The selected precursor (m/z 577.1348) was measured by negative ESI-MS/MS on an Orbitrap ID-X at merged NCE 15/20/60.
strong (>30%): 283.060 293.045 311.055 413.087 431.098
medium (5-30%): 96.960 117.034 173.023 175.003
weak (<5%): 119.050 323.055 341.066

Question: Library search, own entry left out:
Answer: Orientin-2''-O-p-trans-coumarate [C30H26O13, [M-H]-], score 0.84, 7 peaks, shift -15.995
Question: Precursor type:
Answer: [M-H]-
Question: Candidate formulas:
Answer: C30H26O12 (-0.6 ppm), C25H30Cl2F6O4 (-0.8 ppm), C21H28F2N6O7S2 (-1.4 ppm), C23H32Cl2F4N2O4S (+4.3 ppm), C18H36ClFO15S (-4.6 ppm); 425 CHNOPSFCl formulas within 5 ppm
Question: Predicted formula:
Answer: C30H26O12
Question: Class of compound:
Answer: Phenylpropanoids and polyketides > Flavonoids
Question: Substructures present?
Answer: ester; phenol; alcohol; benzene ring
Question: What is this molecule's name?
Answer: Vitexin 2''-O-p-coumarate
Question: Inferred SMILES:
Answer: O=C(C=Cc1ccc(O)cc1)OC1C(c2c(O)cc(O)c3c(=O)cc(-c4ccc(O)cc4)oc23)OC(CO)C(O)C1O
Question: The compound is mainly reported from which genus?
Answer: Trigonella
